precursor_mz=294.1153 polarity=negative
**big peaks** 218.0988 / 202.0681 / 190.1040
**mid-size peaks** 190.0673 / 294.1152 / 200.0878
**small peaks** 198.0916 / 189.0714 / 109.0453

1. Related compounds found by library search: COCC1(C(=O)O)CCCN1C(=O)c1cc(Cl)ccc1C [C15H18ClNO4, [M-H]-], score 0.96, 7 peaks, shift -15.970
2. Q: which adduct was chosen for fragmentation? [M-H]-
3. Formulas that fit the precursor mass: C15H18FNO4 (+2.0 ppm), C12H23Cl2N3O (+2.6 ppm), C10H22ClN5OS (-2.7 ppm), C16H19F2NS (+6.6 ppm), C12H22FNO4S (-9.4 ppm); 26 CHNOPSFCl formulas within 10 ppm
4. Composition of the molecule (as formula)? C15H18FNO4
5. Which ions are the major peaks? 218.0988 C13H13FNO-, 202.0681 C12H9FNO-, 200.0878 C13H11FN-, 198.0916 C13H12NO-, 190.1040 C12H13FN-, 190.0673 C11H9FNO-
6. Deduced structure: COCC1(C(=O)O)CCCN1C(=O)c1cccc(F)c1C
7. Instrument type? Bruker timsTOF Pro 2
8. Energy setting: 20 eV
9. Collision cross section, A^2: 163.7
